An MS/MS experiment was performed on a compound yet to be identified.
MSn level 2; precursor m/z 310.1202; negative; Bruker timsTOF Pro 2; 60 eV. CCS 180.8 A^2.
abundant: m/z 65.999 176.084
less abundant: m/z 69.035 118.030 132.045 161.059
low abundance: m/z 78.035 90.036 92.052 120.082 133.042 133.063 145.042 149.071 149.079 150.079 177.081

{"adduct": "[M-H]-", "formula": "C17H17N3O3", "groups": "carboxylic acid; nitrile; benzene ring", "smiles": "CCc1nn(Cc2cccc(C(=O)O)c2)c(=O)c(C#N)c1CC", "name": "3-[(5-cyano-3,4-diethyl-6-oxo-1,6-dihydropyridazin-1-yl)methyl]benzoic acid"}
